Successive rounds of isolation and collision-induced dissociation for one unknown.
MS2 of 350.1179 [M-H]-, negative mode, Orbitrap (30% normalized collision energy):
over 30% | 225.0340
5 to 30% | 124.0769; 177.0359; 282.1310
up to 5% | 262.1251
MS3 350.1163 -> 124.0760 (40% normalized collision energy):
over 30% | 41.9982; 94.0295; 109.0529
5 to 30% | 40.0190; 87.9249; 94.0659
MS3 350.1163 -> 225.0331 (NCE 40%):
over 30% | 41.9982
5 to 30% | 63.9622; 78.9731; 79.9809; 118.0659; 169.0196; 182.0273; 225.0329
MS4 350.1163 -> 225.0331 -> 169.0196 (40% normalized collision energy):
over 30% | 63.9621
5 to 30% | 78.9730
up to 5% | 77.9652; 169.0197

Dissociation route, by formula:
C16H20N3O4S- -(C9H10N2O3S)-> C7H10NO-
C16H20N3O4S- -(C7H11NO)-> C9H9N2O3S- -(C2H2NO)-> C7H7NO2S-
Question: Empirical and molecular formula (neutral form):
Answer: C16H21N3O4S
Question: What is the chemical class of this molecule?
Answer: Benzene and substituted derivatives / Benzenesulfonamides
Question: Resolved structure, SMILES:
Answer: CCC1=C(C)CN(C(=O)NCCc2ccc(S(N)(=O)=O)cc2)C1=O
